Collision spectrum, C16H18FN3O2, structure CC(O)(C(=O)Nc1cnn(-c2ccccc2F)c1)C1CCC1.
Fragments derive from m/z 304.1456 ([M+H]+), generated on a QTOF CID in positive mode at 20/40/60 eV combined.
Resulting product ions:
Product m/z|Relative intensity %|Annotation
204.0572|100|C10H7FN3O+
304.1462|47|C16H19FN3O2+
149.0513|19|
122.0405|14|
161.0512|14|C9H6FN2+
140.1187|11|
124.0528|10|
129.0451|9|
184.0509|8|C10H6N3O+
102.0344|7|
98.0719|7|
178.0780|5|C9H9FN3+
81.0704|5|C6H9+
134.0404|5|
206.0726|4|C10H9FN3O+
186.0470|4|C10H5FN3+
95.0295|4|C6H4F+
176.0626|3|C9H7FN3+
286.1354|3|C16H17FN3O+
Collision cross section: 176.3
